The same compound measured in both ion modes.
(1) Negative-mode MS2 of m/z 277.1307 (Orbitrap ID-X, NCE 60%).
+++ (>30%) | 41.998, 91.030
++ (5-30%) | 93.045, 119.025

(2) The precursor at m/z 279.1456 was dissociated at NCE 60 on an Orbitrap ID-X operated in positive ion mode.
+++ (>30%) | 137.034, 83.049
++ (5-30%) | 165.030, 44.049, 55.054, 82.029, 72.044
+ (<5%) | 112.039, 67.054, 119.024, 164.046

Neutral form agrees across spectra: 278.1380 from 277.1307 as [M-H]-; 278.1383 from 279.1456 as [M+H]+.
Question: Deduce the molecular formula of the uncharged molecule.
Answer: C13H18N4O3
Question: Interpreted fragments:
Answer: from the [M-H]- precursor, 119.025 C6H3N2O-; 93.045 C5H5N2-; 91.030 C5H3N2-; 41.998 CNO-
Question: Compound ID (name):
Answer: 6-({methyl[(oxolan-3-yl)methyl]carbamoyl}amino)pyridine-2-carboxamide
Question: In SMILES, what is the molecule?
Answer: O1CCC(CN(C)C(=O)Nc2cccc(C(N)=O)n2)C1
